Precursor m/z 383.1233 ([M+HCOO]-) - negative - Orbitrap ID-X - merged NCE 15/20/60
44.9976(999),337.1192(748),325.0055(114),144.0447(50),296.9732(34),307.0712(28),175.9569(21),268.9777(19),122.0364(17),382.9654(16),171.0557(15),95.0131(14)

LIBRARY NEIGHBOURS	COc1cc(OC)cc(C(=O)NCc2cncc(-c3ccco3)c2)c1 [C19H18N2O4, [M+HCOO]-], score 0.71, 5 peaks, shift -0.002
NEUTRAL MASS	338.1267
CANDIDATE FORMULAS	C19H21ClF2O (+0.6 ppm), C14H18F4N2O3 (-0.8 ppm), C18H21F2O2P (+1.1 ppm), C19H18N2O4 (-4.6 ppm), C10H20FN6O4P (-4.9 ppm); 38 CHNOPSFCl formulas within 5 ppm
FORMULA	C19H18N2O4
PRECURSOR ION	C20H19N2O6-
NEUTRAL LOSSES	CH2O2 (formic acid from the adduct) to 337.1192
GROUPS	amide, methoxy, benzene ring, pyridine, furan
SMILES	COc1cc(OC)cc(C(=O)NCc2ccc(-c3ccoc3)nc2)c1
